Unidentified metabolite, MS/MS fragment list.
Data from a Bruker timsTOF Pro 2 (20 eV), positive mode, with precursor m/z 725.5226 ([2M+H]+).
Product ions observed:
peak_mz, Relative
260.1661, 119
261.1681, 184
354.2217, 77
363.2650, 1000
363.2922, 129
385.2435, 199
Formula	C21H34N2O3
Groups	amide, methoxy, pyrrolidine
Smiles	CCC(COC)NC(=O)C1CCCN1C(=O)C12CC3CC(CC(C3)C1)C2
